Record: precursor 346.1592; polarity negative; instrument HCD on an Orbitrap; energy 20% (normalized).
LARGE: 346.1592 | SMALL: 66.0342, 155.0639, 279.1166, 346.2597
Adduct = [M-H]-
Neutral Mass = 347.1667
Candidate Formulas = C18H25N3O2S (-0.8 ppm), C9H27FN7O2PS (-1.1 ppm), C11H28ClFN5O2P (+3.3 ppm); 26 CHNOPSFCl formulas within 5 ppm
Formula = C18H25N3O2S
Fragments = 279.1166 C14H19N2O2S-
Smiles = CC(C)(C)c1csc(NC(=O)CC2(n3cccc3)CCOCC2)n1
